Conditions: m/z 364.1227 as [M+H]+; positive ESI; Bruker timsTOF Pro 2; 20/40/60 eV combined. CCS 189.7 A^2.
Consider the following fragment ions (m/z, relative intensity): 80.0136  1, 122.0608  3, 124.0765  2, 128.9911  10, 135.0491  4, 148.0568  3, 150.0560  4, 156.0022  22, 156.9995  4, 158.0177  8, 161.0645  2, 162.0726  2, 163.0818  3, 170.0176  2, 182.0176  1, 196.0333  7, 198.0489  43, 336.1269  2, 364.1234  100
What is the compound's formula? C18H19ClFN3O2. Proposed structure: C1CC(NC(=O)c2onc3c2CCCC3)CN1c1ccc(F)c(Cl)c1. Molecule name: N-[1-(3-chloro-4-fluorophenyl)pyrrolidin-3-yl]-4,5,6,7-tetrahydro-2,1-benzoxazole-3-carboxamide.
